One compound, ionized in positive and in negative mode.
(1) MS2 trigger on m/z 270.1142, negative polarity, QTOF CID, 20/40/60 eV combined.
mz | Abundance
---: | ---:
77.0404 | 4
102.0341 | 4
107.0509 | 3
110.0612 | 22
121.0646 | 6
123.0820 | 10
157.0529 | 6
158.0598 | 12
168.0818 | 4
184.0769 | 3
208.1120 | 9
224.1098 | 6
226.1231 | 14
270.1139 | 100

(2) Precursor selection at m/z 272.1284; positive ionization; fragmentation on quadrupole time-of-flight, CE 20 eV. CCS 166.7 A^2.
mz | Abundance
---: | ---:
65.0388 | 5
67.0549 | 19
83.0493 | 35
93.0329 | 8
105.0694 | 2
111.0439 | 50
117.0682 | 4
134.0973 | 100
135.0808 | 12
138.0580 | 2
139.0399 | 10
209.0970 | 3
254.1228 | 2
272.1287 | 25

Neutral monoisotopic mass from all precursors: 271.1215 from 270.1142 as [M-H]-, 271.1211 from 272.1284 as [M+H]+.
1. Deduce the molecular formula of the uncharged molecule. C16H17NO3
2. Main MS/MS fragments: from the [M+H]+ precursor, 135.0808 C9H11O+; 134.0973 C9H12N+; 111.0439 C6H7O2+; 83.0493 C5H7O+; 67.0549 C5H7+
3. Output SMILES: O=C(O)C12CC(C(=O)NC3(c4ccccc4)CC3)(C1)C2
